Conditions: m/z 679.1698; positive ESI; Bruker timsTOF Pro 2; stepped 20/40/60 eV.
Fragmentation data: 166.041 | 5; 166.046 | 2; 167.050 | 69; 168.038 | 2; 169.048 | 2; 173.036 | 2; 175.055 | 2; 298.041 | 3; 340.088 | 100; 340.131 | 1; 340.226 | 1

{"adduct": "[2M+H]+", "neutral_mass": "339.0808", "formula": "C15H18ClN3O2S", "fragments": "166.041 C9H9ClN+", "smiles": "CC(C)n1cnc(S(=O)(=O)N2CCCc3cccc(Cl)c32)c1"}
